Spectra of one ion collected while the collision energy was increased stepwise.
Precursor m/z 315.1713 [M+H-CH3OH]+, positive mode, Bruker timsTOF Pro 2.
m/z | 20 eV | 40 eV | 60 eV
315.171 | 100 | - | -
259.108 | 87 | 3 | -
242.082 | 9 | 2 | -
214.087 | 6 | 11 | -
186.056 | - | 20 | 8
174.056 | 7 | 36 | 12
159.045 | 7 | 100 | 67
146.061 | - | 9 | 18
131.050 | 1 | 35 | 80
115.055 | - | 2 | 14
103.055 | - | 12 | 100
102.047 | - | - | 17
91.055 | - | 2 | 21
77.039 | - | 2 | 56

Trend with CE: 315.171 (C18H23N2O3+) dominant early, 103.055 (C8H7+) dominant late.
1. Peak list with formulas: 259.108 C14H15N2O3+; 214.087 C13H12NO2+; 186.056 C11H8NO2+; 174.056 C10H8NO2+; 159.045 C10H7O2+; 131.050 C9H7O+; 115.055 C9H7+; 103.055 C8H7+
2. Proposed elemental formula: C19H26N2O4
3. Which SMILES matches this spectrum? CCN(CC(=O)NC(C)(C)C)C(=O)c1oc2ccccc2c1COC
